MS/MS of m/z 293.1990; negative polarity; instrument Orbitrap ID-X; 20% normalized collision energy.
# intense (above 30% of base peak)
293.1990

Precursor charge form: [M-H]-. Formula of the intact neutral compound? C15H26N4O2.
